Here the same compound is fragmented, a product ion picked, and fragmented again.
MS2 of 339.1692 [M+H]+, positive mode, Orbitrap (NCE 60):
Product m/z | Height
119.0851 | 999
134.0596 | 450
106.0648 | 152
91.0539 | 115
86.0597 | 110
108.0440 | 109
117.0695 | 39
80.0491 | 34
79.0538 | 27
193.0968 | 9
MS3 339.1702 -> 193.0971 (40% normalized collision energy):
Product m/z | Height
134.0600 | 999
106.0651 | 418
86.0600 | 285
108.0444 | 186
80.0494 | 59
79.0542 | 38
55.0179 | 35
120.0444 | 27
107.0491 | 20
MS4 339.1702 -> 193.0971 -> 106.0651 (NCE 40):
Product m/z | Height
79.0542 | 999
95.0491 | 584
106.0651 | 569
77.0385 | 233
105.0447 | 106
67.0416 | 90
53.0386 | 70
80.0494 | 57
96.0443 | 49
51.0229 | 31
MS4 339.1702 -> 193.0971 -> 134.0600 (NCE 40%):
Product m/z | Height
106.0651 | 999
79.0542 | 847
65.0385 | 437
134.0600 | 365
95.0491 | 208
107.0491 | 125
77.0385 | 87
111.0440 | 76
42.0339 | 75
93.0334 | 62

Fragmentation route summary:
C20H23N2O3+ -(C10H10O)-> C10H13N2O2+ -(C3H5NO2)-> C7H8N+
C20H23N2O3+ -(C10H10O)-> C10H13N2O2+ -(C2H5NO)-> C8H8NO+
Formula	C20H22N2O3
Smiles	CNC(=O)C1CN(C(=O)Cc2cc(C)ccc2C)c2ccccc2O1
